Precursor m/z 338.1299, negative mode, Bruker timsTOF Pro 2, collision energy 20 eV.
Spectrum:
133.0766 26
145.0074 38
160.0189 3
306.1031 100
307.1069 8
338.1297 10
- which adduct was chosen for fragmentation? [M-H]-
- Elemental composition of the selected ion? C14H20N5O3S-
- Determine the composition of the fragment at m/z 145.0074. C4H5N2O2S-
- Which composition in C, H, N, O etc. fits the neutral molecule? C14H21N5O3S
- Total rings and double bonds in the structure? 7
- Top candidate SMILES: O=S(=O)(c1ccnn1C)N1CC(OC)CC1c1nc(C)c(C)[nH]1
